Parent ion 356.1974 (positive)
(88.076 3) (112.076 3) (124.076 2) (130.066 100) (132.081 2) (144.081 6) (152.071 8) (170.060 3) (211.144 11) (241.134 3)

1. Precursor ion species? [M+H]+
2. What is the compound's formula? C20H25N3O3
3. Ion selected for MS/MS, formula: C20H26N3O3+
4. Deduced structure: c1ccc2c(c1)ccn2CC(=O)N1CCCC(C(=O)N2CCOCC2)C1
5. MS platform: Bruker timsTOF Pro 2
6. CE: 40 eV
7. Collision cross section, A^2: 183.5
